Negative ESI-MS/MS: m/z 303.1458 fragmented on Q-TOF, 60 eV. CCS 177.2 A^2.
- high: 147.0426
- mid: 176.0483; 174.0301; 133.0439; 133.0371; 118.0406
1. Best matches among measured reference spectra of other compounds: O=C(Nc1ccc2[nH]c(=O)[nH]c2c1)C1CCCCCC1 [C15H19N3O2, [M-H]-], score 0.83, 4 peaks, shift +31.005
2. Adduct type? [M-H]-
3. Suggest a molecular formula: C15H20N4O3
4. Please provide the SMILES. CC1CN(C(C)C(=O)Nc2ccc3[nH]c(=O)[nH]c3c2)CCO1
